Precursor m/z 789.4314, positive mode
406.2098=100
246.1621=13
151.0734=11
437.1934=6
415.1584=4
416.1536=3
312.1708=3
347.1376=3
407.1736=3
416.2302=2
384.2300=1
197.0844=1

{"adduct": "[2M+Na]+", "formula": "C22H29N3O3", "rdbe": "10", "groups": "amide, methoxy, benzene ring, pyrazole", "smiles": "c1(OC)ccc(CN(CC2CCC2)C(=O)C2CC2c2cnn(C)c2)c(OC)c1", "instrument": "Bruker timsTOF Pro 2", "collision_energy": "stepped 20/40/60 eV", "ccs": "278.4"}
